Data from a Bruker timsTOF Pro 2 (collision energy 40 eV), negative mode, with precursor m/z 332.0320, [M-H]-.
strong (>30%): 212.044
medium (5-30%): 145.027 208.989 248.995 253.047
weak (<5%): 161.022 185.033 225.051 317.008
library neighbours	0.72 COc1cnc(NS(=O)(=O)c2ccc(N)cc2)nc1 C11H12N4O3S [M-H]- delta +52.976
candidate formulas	C12H10F3N3O3S (-0.7 ppm), C7H11ClF3N7OS (+1.9 ppm), C7H13F5NO6P (-2.4 ppm), C9H14ClF2N3O4S (+9.4 ppm); 97 CHNOPSFCl formulas within 10 ppm
formula	C12H10F3N3O3S
smiles	COc1cnc(NS(=O)(=O)c2ccc(C(F)(F)F)cc2)nc1
